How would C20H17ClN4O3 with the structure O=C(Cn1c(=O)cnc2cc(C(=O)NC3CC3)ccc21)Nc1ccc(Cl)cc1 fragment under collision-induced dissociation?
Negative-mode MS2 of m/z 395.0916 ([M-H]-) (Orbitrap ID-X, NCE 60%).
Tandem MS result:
mz	int	Annotation
159.0551	1000	C9H7N2O-
203.0445	192
145.0395	173	C8H5N2O-
199.0496	137	C11H7N2O2-
185.0342	132	C10H5N2O2-
82.0289	125	C4H4NO-
228.0762	113	C12H10N3O2-
144.0315	100	C8H4N2O-
157.0394	98
187.0859	81
198.0296	69	C10H4N3O2-
131.0602	69	C8H7N2-
171.0551	67
173.0342	61	C9H5N2O2-
224.0815	54
